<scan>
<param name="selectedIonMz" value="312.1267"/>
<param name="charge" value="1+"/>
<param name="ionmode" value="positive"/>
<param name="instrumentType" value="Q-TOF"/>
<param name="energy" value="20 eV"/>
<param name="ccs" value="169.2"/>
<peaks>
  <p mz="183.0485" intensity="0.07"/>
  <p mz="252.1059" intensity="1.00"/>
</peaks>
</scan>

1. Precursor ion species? [M+H]+
2. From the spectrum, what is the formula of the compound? C15H21NO4S
3. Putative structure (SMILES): c1(C(C)C)ccc(S(=O)(=O)N2CCCC2CC(=O)O)cc1
